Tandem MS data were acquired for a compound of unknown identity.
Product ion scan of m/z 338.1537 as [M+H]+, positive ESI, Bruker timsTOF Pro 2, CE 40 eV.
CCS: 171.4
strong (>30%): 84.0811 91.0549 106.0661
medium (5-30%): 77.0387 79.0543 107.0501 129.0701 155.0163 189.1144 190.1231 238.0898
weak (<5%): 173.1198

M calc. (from [M+H]+): 338.1537 - 1.0073 = 337.1464 Da
formula_candidates=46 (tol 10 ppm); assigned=C16H23N3O3S; error=+1.2 ppm; rdbe=7
Assign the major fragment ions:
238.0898 C12H16NO2S+, loss of C4H8N2O
155.0163 C7H7O2S+, loss of C9H17N3O
106.0661 C7H8N+, loss of C9H16N2O3S
91.0549 C7H7+, loss of C9H17N3O3S; benzyl/tropylium
84.0811 C5H10N+, loss of C11H14N2O3S; tetrahydropyridinium (piperidine type)
79.0543 C6H7+, loss of C10H17N3O3S
77.0387 C6H5+, loss of C10H19N3O3S; phenyl
Bond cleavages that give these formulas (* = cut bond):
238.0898 *Cc1cccc(S(=O)(=O)N2CCCCC2)c1
155.0163 *Cc1cccc(S(*)(=O)=O)c1
106.0661 *NCc1cccc(*)c1
91.0549 *Cc1cccc(*)c1
The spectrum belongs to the C16H23N3O3S compound C=CCNC(=O)NCc1cccc(S(=O)(=O)N2CCCCC2)c1.
